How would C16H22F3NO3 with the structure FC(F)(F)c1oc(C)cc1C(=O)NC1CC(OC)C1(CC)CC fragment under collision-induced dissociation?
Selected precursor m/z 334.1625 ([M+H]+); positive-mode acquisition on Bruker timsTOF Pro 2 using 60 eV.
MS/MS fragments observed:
101.0202:100[C5H3F2+] 149.0214:54[C6H4F3O+] 121.0264:51[C5H4F3+] 177.0161:49[C7H4F3O2+] 99.0242:21 67.0543:19[C5H7+] 127.0194:19 81.0700:18[C6H9+] 134.0239:15[C7H4NO2+] 79.0543:14[C6H7+] 75.0040:14 71.0290:9 79.0180:5[C5H3O+] 106.0294:5 77.0384:5 65.0382:4[C5H5+] 109.1011:4[C8H13+] 78.0335:3[C5H4N+] 95.0109:3 71.0492:3[C4H7O+]
Ion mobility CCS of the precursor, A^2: 173.5
